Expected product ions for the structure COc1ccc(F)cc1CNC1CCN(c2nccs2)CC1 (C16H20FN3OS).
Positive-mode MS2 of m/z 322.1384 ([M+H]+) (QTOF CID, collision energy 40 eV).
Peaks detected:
83.029	7	C5H4F+
91.054	3	C7H7+
109.045	100	C7H6F+
111.061	17	C7H8F+
113.017	30	C4H5N2S+
127.033	2	C5H7N2S+
137.050	3
139.056	77	C8H8FO+
167.064	8
Collision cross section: 170.0
